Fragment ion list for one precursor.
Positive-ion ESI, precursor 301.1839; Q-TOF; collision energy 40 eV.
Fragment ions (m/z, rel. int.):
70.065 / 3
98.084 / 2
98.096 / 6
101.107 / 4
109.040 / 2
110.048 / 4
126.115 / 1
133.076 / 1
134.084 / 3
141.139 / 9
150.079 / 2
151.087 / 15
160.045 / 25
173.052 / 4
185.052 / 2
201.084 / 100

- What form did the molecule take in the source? [M+H]+
- Best-fit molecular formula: C14H22F2N4O
- Predicted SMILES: CC(CNc1ccc(OC(F)F)cn1)N1CCN(C)CC1
